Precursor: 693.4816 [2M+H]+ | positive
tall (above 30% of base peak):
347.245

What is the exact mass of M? 346.2369
Write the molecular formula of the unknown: C19H30N4O2
Fragment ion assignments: 347.245 C19H31N4O2+
Instrument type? Bruker timsTOF Pro 2
Collision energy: 20 eV
CCS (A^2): 267.0
